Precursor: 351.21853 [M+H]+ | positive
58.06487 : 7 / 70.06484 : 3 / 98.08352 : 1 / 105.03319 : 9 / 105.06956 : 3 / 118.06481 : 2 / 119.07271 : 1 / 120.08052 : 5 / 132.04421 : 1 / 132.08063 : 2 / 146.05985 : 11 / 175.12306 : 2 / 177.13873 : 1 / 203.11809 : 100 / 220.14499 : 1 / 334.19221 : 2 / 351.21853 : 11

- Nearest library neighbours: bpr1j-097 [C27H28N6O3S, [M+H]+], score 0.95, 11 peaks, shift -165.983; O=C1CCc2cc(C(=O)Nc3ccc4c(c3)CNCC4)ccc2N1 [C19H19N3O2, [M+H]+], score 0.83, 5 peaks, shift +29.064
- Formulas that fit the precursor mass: C21H26N4O (+1.7 ppm), C11H24F2N10O (+2.8 ppm), C21H34S2 (+3.0 ppm); 14 CHNOPSFCl formulas within 5 ppm
- Which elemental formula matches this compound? C21H26N4O
- For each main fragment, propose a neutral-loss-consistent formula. 203.11809 C12H15N2O+, 146.05985 C9H8NO+, 120.08052 C8H10N+, 105.03319 C7H5O+, 58.06487 C3H8N+
- Diagnostic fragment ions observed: 105.03319 = benzoyl
- Structure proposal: CN1CCN(c2ccc(C(=O)Nc3ccc(C4CC4N)cc3)cc2)CC1
- Which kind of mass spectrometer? Orbitrap ID-X
- Which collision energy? merged NCE 20/30/60
